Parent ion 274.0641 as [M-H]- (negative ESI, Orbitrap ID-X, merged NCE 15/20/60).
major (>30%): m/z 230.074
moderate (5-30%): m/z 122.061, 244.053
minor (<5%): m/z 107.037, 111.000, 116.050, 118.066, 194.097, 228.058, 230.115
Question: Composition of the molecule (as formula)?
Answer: C15H14ClNO2
Question: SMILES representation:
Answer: Cc1ccccc1NC(C(=O)O)c1ccc(Cl)cc1
